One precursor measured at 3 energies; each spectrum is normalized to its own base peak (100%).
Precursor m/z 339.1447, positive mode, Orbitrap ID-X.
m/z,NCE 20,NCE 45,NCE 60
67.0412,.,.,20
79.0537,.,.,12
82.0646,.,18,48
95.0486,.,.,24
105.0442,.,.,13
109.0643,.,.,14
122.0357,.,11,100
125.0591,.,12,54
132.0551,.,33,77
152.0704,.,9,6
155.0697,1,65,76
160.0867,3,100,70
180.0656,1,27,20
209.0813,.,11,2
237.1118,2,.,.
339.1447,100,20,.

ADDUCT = [M+H]+
FRAGMENTS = 180.0656 C9H10NO3+; 160.0867 C9H10N3+; 132.0551 C7H6N3+; 125.0591 C7H9O2+; 109.0643 C7H9O+; 95.0486 C6H7O+; 79.0537 C6H7+
FORMULA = C18H18N4O3
SMILES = COc1cc(NC(=O)c2ccc3nc(C4CC4)cn3n2)cc(OC)c1
